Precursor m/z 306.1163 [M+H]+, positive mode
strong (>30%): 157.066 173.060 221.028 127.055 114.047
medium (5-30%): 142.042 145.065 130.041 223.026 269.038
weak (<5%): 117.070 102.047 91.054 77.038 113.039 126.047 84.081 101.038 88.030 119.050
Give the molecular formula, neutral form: C16H19NO3S. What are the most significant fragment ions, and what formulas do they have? 221.028 C11H9O3S+, 157.066 C11H9O+, 142.042 C10H6O+, 127.055 C10H7+, 114.047 C9H6+. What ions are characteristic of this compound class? 77.038 = phenyl. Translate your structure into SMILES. N(C1CCCC1)S(=O)(=O)c1ccc(OC)c2ccccc12. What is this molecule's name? N-cyclopentyl-4-methoxynaphthalene-1-sulfonamide. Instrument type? Bruker timsTOF Pro 2. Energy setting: stepped 20/40/60 eV. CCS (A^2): 167.3.
